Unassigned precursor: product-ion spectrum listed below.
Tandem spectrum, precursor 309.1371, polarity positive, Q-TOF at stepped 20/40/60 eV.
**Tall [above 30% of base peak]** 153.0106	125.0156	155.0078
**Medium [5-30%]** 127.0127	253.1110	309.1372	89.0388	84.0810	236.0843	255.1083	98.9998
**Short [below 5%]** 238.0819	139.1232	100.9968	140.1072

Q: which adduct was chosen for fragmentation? [M+H]+
Neutral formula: C16H21ClN2O2
Structure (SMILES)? CCC(=O)NC1CCCN(C(=O)c2cccc(Cl)c2C)C1
